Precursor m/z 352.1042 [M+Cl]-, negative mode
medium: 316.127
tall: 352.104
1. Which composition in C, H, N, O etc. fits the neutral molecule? C14H18F3N3O2
2. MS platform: Orbitrap ID-X
3. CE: 20% (normalized)
